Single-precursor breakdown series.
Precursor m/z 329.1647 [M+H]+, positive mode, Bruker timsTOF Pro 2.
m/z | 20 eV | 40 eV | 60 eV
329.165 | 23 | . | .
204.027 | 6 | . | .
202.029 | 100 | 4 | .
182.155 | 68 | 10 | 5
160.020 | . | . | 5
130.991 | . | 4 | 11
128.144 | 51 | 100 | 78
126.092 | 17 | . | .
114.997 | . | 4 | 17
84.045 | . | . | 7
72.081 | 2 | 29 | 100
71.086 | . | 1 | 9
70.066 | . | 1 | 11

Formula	C14H24N4O3S
Smiles	N(CCC(C)C)(C(=O)CCn1cc(S(N)(=O)=O)cn1)C1CC1
